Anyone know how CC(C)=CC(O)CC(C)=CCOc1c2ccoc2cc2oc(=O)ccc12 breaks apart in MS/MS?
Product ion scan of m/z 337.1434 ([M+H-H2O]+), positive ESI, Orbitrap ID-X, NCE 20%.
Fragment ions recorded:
67.054 [0.03] C5H7+
93.070 [0.10] C7H9+
107.085 [0.06] C8H11+
109.101 [0.26] C8H13+
135.117 [0.05] C10H15+
163.039 [0.10]
187.112 [0.32]
203.034 [1.00] C11H7O4+
281.082 [0.02] C17H13O4+
337.143 [0.02] C21H21O4+
